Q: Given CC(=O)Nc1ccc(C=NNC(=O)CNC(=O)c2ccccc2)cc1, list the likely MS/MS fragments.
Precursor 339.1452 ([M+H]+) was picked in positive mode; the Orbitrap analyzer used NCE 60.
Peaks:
94.065  6 "C6H8N+"
95.049  11
105.033  100 "C7H5O+"
119.060  14 "C7H7N2+"
120.044  3 "C7H6NO+"
120.068  3 "C7H8N2+"
122.023  15
131.060  3 "C8H7N2+"
136.087  14 "C7H10N3+"
137.071  5
159.055  4 "C9H7N2O+"
178.097  5 "C9H12N3O+"
